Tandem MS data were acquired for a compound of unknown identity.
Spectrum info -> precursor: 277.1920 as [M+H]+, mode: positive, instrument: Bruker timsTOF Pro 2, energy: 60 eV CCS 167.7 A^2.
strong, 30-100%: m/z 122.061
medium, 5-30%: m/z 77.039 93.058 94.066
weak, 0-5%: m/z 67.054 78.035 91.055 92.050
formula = C16H24N2O2
smiles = Cc1ccc(C(=O)N2CCC(C3CCCO3)CC2)n1C
name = 1-(1,5-dimethyl-1H-pyrrole-2-carbonyl)-4-(oxolan-2-yl)piperidine
